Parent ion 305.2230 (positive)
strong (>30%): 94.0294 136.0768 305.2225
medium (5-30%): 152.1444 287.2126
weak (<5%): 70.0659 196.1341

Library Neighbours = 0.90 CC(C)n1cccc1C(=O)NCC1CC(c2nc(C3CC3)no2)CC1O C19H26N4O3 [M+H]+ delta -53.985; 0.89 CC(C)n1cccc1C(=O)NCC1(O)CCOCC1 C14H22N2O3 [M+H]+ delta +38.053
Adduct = [M+H]+
Candidate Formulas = C15H29FN2O3 (-1.6 ppm), C18H28N2O2 (+2.1 ppm), C17H33ClO2 (-3.9 ppm), C11H25FN8O (+7.2 ppm), C15H32N2O2S (-9.0 ppm); 9 CHNOPSFCl formulas within 10 ppm
Formula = C18H28N2O2
Precursor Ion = C18H29N2O2+
Fragments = 287.2126 C18H27N2O+, 196.1341 C11H18NO2+, 152.1444 C10H18N+, 136.0768 C8H10NO+, 94.0294 C5H4NO+
Smiles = CC(C)n1cccc1C(=O)N1CCCC1C1CCCCC1O
Instrument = Bruker timsTOF Pro 2
Collision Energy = stepped 20/40/60 eV
Ccs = 174.6
